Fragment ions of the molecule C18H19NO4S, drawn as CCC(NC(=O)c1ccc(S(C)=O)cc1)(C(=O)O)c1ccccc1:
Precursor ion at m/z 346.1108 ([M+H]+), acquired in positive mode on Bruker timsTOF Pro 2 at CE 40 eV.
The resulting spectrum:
184.0428 58 C8H10NO2S+
169.0198 58 C7H7NO2S+
167.0157 80 C8H7O2S+
134.0981 48 C9H12N+
121.0286 100
120.0209 46
117.0700 29 C9H9+
111.0267 18 C6H7S+
107.0492 78 C7H7O+
92.0262 19
91.0537 36 C7H7+
79.0546 37 C6H7+
CCS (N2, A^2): 182.4
